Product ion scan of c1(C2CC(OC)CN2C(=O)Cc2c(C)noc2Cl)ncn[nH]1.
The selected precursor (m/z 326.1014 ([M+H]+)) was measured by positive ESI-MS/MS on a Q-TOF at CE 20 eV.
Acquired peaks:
High [above 30% of base peak]: 120.0564; 169.1093; 231.0532; 326.1021 | Mid [5-30%]: 74.0602; 100.0762; 137.0832; 195.0777
